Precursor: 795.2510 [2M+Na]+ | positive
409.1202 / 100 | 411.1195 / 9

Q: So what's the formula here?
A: C20H22N2O4S
Q: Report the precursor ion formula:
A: C40H44N4NaO8S2+
Q: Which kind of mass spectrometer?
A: Bruker timsTOF Pro 2
Q: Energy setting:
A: 20 eV
Q: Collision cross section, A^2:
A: 268.3
